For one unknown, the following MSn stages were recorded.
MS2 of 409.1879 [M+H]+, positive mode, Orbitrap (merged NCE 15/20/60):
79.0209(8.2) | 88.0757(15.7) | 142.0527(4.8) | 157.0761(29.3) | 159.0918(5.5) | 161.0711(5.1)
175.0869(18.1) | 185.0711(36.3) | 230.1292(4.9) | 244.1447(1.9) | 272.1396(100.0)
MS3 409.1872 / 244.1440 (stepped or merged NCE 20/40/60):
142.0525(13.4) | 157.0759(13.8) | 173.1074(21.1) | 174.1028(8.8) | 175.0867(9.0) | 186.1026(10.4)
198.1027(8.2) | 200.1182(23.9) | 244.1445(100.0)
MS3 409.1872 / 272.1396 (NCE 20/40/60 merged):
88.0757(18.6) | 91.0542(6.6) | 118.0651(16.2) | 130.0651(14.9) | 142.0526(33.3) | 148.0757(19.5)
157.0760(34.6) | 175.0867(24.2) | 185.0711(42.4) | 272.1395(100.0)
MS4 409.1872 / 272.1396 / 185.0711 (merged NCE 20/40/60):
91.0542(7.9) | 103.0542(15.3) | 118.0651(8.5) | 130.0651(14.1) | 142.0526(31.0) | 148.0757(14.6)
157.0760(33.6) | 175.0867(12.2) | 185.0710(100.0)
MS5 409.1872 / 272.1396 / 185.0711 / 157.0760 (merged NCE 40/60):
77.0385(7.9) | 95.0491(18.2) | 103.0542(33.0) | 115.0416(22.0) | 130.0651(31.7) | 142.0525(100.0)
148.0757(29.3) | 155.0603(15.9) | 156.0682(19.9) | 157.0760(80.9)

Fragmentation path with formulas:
C22H25N4O4+, minus C8H7NO3 gives C14H18N3O+
C22H25N4O4+, minus C7H7NO2 gives C15H18N3O2+, minus C4H9NO gives C11H9N2O+, minus CO gives C10H9N2+
Formula: C22H24N4O4
Class: Pyridopyrimidines
Smiles: Cc1cc(C(C)Nc2ccccc2C(=O)O)c2nc(N3CCOCC3)cc(=O)n2c1
